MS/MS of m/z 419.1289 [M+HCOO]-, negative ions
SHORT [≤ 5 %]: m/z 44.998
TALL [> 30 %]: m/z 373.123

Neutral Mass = 374.1300
Candidate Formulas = C10H21F6N4O2P (+0.2 ppm), C19H20ClFN4O (-0.7 ppm), C19H22N2O4S (+1.8 ppm), C24H19FO3 (-3.0 ppm); 59 CHNOPSFCl formulas within 5 ppm
Formula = C19H22N2O4S
Rdbe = 10
Smiles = COc1ccc(-c2cncc(C(=O)NCC3CCS(=O)(=O)CC3)c2)cc1
Instrument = Orbitrap ID-X
Collision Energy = NCE 15%
